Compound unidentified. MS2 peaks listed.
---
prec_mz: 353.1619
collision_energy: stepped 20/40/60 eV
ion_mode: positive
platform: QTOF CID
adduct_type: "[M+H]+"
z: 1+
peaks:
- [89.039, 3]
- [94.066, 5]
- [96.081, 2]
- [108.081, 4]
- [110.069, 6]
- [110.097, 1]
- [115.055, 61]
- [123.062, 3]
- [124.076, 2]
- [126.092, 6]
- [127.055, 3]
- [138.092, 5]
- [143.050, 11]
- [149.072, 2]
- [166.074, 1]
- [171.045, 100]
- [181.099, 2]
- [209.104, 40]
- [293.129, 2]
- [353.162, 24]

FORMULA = C19H20N4O3
GROUPS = amide, methoxy, benzene ring, pyrrolidine, furan
SMILES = COC1CN(C(=O)c2occc2-c2ccccc2)CC1c1cn(C)nn1
